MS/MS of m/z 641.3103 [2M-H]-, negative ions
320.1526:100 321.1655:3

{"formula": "C18H19N5O", "fragments": "320.1526 C18H18N5O-", "name": "N-[2-(phenylamino)propyl]-3-(1H-1,2,4-triazol-5-yl)benzamide", "smiles": "CC(CNC(=O)c1cccc(-c2ncn[nH]2)c1)Nc1ccccc1", "instrument": "Bruker timsTOF Pro 2", "collision_energy": "20/40/60 eV combined", "ccs": "249.8"}
